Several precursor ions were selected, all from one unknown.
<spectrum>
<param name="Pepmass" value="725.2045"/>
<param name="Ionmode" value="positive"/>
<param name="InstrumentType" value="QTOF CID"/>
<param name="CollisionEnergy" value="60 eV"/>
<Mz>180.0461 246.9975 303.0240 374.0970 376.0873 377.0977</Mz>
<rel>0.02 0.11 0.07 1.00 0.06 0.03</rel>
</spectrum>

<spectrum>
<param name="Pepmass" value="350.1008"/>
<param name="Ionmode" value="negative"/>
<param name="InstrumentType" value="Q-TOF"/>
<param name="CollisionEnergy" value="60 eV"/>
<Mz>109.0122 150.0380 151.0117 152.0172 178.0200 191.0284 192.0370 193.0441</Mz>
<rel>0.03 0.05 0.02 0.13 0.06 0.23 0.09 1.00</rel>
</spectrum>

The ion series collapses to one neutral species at 351.1076 from 725.2045 as [2M+Na]+, 351.1081 from 350.1008 as [M-H]-.
Formula: C16H21N3O2S2
Fragments: from the [M-H]- precursor, 193.0441 C9H9N2OS-; 192.0370 C9H8N2OS-; 191.0284 C9H7N2OS-; 178.0200 C8H6N2OS-
Smiles: Cc1sc2nc(CSC(C)C(=O)N3CCCC3)[nH]c(=O)c2c1C
